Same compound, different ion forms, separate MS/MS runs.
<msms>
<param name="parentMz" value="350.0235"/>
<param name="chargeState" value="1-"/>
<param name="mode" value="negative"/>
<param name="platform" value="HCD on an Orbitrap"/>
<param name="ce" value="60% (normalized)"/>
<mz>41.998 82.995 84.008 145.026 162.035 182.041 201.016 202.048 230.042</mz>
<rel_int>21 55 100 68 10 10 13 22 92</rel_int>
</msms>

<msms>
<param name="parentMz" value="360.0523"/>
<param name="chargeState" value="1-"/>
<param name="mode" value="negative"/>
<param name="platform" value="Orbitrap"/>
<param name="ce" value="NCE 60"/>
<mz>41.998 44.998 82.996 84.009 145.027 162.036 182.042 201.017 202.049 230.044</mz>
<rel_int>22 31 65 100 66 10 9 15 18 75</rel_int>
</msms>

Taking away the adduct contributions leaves 315.0541 from 350.0235 as [M+Cl]-, 315.0541 from 360.0523 as [M+HCOO]-.
Identify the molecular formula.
C14H12F3NO2S
Base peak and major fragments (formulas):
from the [M+Cl]- precursor, 84.008 C3H2NO2-; 41.998 CNO-
Write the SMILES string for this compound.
O=C(NCC(O)c1cccs1)c1cccc(C(F)(F)F)c1
